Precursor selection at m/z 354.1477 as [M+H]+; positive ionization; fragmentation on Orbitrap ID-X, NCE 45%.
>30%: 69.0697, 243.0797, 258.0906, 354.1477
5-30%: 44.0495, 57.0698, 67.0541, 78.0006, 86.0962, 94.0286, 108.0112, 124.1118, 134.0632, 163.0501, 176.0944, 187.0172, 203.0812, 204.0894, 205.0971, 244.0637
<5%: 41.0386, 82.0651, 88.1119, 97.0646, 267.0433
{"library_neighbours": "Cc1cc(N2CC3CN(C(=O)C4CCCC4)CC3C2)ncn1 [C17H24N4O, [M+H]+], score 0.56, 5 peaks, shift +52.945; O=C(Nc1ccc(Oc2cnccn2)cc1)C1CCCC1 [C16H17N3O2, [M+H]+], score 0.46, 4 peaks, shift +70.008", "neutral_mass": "353.1409", "candidate_formulas": "C19H20ClN5 (-0.8 ppm), C16H23N3O4S (-1.4 ppm), C13H21F2N3O6 (+1.6 ppm), C17H24FN3S2 (+2.4 ppm); 33 CHNOPSFCl formulas within 5 ppm", "formula": "C16H23N3O4S", "smiles": "C(CC)CN(C)S(=O)(=O)c1cc(-c2nnc(C3CCCC3)o2)co1"}
